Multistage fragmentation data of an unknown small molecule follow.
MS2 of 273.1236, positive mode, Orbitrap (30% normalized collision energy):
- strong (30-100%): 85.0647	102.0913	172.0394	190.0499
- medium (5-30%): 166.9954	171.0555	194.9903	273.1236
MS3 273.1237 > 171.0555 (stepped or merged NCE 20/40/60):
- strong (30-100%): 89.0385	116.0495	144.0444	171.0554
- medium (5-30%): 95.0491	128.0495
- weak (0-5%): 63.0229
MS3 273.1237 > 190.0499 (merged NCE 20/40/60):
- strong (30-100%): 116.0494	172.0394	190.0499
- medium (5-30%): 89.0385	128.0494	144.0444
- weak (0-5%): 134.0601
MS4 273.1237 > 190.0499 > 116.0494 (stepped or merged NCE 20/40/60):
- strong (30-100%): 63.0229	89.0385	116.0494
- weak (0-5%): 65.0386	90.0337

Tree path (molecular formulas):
C15H17N2O3+ -(C5H10O2)-> C10H7N2O+
Precursor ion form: [M+H]+. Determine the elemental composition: C15H16N2O3. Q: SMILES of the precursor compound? O=C(NCC1CCCO1)c1c[nH]c2ccccc2c1=O.
